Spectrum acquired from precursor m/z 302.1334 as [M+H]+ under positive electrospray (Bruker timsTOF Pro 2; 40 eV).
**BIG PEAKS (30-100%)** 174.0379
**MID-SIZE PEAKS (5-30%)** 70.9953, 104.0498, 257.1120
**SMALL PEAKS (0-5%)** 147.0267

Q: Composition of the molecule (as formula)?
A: C16H19N3OS
Q: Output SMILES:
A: C(N)(=O)C1CCCCN1Cc1csc(-c2ccccc2)n1
